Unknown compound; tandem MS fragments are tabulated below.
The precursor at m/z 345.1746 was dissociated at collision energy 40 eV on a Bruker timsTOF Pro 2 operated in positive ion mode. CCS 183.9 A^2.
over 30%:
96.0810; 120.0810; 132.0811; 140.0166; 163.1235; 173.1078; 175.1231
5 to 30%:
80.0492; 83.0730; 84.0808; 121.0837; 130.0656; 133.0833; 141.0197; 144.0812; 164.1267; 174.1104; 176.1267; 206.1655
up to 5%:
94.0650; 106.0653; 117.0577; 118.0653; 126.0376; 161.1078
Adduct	[M+H]+
Neutral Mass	344.1671
Precursor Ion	C18H25N4OS+
Fragments	175.1231 C11H15N2+; 173.1078 C11H13N2+; 163.1235 C10H15N2+; 140.0166 C6H6NOS+; 132.0811 C9H10N+; 130.0656 C9H8N+; 120.0810 C8H10N+; 96.0810 C6H10N+
Formula	C18H24N4OS
Rdbe	9
Groups	tertiary amine, urea, pyridine, pyrrolidine, thiophene
Smiles	Cc1cscc1NC(=O)N(C)CC1CCN(C)C1c1cccnc1
